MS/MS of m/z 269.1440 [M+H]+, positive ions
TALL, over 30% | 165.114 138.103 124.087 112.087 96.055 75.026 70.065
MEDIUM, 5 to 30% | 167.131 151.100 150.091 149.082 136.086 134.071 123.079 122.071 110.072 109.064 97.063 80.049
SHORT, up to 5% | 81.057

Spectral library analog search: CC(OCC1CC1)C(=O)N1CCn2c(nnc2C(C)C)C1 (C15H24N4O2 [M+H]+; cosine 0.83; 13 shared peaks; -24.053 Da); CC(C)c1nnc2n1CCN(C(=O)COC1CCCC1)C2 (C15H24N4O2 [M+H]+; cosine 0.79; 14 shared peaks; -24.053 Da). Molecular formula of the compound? C12H20N4OS. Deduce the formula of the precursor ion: C12H21N4OS+. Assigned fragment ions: 138.103 C7H12N3+; 124.087 C6H10N3+; 75.026 C3H7S+. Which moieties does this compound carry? amide; thioether. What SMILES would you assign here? CSCCC(=O)N1CCn2c(nnc2C(C)C)C1. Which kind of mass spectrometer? Bruker timsTOF Pro 2. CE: 60 eV. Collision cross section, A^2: 157.8.
